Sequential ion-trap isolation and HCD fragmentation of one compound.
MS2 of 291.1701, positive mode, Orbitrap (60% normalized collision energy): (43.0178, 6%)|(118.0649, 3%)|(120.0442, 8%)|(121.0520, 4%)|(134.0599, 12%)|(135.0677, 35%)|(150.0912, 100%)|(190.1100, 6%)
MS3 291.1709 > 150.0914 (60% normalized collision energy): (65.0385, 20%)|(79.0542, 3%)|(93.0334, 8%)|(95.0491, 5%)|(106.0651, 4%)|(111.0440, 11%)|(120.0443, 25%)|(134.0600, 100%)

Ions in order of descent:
C16H23N2O3+ -(C7H11NO2)-> C9H12NO+
How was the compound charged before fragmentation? [M+H]+
Empirical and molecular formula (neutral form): C16H22N2O3
Propose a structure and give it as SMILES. c1(N2CCN(C(C(=O)O)C3CC3)CC2)ccccc1OC
